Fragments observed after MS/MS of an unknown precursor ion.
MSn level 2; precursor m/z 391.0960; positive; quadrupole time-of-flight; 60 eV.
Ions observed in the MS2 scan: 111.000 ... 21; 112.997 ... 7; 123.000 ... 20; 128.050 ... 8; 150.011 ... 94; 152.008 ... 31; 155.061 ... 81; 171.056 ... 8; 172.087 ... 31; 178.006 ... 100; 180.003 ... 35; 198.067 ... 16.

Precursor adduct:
[M+H]+
Which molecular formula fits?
C21H15ClN4O2
Structural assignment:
Cc1onc(-c2ccccc2Cl)c1C(=O)Nc1ccc(-c2ccccn2)cn1
Title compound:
N-{[2,3'-bipyridin]-6'-yl}-3-(2-chlorophenyl)-5-methyl-1,2-oxazole-4-carboxamide
